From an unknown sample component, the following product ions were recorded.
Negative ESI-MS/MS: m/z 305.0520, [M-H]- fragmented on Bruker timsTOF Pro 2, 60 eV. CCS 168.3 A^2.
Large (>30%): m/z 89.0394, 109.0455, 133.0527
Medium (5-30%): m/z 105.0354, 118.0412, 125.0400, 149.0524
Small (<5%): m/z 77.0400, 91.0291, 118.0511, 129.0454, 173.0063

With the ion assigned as [M-H]-, the free molecule has mass 305.0520 + 1.0073 = 306.0593.
74 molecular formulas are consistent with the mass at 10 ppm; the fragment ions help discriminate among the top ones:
C10H12F2N4O3S -1.8 ppm, 100%
C13H11FN4O2S +2.0 ppm, 100%
C11H13F2N2O4P +3.8 ppm, 100%
C10H9F3N4O4 +5.5 ppm, 100%
Equal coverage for C13H11FN4O2S and C10H9F3N4O4 in the MS/MS; the formula we report is C13H11FN4O2S (+2.0 ppm, RDBE 10).
Fragment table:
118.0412 C6H4N3-, loss of C7H6FNO2S
109.0455 C7H6F-, loss of C6H4N4O2S
89.0394 C7H5-, loss of C6H5FN4O2S
Product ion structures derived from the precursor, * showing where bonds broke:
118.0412 *c1nc2ccccn2n1
109.0455 *c1cc(C)cc(F)c1
89.0394 *c1cc(*)cc(C)c1
The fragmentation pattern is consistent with Cc1cc(F)cc(S(=O)(=O)Nc2nc3ccccn3n2)c1, formula C13H11FN4O2S.
